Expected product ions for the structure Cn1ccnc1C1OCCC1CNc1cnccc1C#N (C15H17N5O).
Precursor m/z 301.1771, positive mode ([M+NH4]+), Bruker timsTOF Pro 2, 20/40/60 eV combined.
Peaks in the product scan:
# > 30 %
149.0720	232.1457	301.1779
# 5–30 %
80.0500	135.0926
# ≤ 5 %
94.0655	110.0608	121.0768	178.0986
